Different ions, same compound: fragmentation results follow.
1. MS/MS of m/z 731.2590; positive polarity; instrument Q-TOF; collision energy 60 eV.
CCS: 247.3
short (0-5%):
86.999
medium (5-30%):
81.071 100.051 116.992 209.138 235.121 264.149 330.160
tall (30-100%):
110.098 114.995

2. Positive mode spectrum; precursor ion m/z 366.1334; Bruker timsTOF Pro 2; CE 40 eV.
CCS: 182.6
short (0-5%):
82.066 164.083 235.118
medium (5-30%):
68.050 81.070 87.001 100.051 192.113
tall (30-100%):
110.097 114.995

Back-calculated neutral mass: 365.1259 from 731.2590 as [2M+H]+; 365.1261 from 366.1334 as [M+H]+.
Molecular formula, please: C16H20ClN5O3. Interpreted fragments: from the [M+H]+ precursor, 192.113 C10H14N3O+; 114.995 C5H4ClO+; 110.097 C7H12N+; 100.051 C3H6N3O+; 87.001 C4H4Cl+. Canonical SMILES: Cn1c(C2C(C3CC3)CCN2C(=O)NCc2ccc(Cl)o2)n[nH]c1=O.
